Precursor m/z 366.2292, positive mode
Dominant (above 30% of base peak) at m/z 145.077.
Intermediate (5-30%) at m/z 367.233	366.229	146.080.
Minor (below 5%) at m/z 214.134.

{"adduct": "[M+H]+", "neutral_mass": "365.2216", "formula": "C21H27N5O", "fragments": "145.077 C9H9N2+", "smiles": "Cc1ccc2ncc(CN3CCC(Oc4ccnc(CN(C)C)c4)C3)n2c1", "instrument": "Bruker timsTOF Pro 2", "collision_energy": "20 eV", "ccs": "180.6"}
